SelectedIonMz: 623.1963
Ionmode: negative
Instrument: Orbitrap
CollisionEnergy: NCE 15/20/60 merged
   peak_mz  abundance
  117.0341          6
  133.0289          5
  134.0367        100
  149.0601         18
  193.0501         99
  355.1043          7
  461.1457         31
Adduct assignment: [M-H]-
Composition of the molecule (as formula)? C29H36O15
Structure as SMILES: COc1cc(C=CC(=O)OCc2ccc(OC3OC(CO)C(O)C(O)C3O)cc2)ccc1OC1OC(CO)C(O)C(O)C1O
Record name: Bletilloside A
